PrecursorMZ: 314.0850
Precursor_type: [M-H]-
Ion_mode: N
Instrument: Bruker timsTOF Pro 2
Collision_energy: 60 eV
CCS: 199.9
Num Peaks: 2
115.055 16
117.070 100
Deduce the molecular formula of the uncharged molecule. C17H17NO3S. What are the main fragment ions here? 117.070 C9H9-; 115.055 C9H7-. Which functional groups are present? carboxylic acid, amide, benzene ring, pyrrolidine, thiophene. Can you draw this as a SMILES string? C(=O)(Cc1ccsc1)N1CC(C(=O)O)C(c2ccccc2)C1.
